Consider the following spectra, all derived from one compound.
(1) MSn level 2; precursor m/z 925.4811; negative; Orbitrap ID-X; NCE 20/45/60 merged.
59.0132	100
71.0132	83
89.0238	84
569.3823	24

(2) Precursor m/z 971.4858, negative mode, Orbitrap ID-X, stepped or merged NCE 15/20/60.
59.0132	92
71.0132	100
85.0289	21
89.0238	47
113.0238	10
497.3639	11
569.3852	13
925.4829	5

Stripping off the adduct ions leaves 926.4884 from 925.4811 as [M-H]-; 926.4876 from 971.4858 as [M+HCOO]-.
Question: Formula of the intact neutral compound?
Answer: C47H74O18
Question: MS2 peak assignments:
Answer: from the [M+HCOO]- precursor, 497.3639 C32H49O4-; 113.0238 C5H5O3-; 85.0289 C4H5O2-; 71.0132 C3H3O2-; 59.0132 C2H3O2-
Question: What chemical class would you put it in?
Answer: Organooxygen compounds
Question: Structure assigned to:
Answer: Chikusetsusaponin-Ib
Question: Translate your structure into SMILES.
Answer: O1C(CO)C(O)C(O)C(O)C1OC(=O)C1OC(OC2CCC3(C)C(CCC4(C)C3CC=C3C5CC(C)(C)CCC5(C(=O)O)CCC34C)C2(C)C)C(O)C(O)C1OC1OC(CO)C(O)C1O
